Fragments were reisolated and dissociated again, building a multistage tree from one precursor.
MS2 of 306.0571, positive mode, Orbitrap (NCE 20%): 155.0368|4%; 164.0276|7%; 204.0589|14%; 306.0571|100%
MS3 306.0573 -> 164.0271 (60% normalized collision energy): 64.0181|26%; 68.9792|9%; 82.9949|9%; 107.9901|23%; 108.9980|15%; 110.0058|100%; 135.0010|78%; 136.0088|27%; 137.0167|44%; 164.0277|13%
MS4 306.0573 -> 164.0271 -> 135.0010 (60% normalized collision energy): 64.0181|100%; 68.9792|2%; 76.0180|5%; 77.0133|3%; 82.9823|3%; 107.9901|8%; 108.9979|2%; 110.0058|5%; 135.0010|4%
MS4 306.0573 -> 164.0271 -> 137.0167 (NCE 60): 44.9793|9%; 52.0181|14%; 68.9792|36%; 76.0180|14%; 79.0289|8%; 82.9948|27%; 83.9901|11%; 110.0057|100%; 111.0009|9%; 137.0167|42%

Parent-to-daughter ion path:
C13H13ClN5S+ -(C6H7ClN2)-> C7H6N3S+ -(CH3N)-> C6H3N2S+
C13H13ClN5S+ -(C6H7ClN2)-> C7H6N3S+ -(CHN)-> C6H5N2S+
Q: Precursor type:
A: [M+H]+
Q: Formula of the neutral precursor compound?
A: C13H12ClN5S
Q: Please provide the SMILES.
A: Clc1cnn(CC2CN(c3ncnc4ccsc34)C2)c1
